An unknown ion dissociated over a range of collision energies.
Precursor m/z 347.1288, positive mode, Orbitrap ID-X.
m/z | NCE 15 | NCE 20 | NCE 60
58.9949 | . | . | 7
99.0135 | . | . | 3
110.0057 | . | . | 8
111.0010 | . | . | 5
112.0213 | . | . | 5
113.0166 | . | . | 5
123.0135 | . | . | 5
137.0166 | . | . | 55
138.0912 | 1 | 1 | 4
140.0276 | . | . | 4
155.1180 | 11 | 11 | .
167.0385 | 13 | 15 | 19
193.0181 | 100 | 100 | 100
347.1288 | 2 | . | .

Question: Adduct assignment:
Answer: [M+H]+
Question: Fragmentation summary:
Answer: 193.0181 C7H5N4OS+; 167.0385 C6H7N4S+; 155.1180 C8H15N2O+
Question: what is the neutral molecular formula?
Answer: C15H18N6O2S
Question: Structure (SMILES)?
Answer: O=C1CCC(NC(=O)Nc2cn[nH]c2-c2nccs2)C2(CCC2)N1
